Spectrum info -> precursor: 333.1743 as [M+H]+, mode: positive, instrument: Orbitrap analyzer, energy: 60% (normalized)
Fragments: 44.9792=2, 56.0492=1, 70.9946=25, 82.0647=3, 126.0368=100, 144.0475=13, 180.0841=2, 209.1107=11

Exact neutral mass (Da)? 332.1671. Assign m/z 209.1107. C11H17N2S+. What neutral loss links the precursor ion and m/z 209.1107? C6H8N2O. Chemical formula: C17H24N4OS. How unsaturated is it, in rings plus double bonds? 8. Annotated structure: CCc1nc(CN2CCCCC2c2nnc(C3CCC3)o2)cs1.
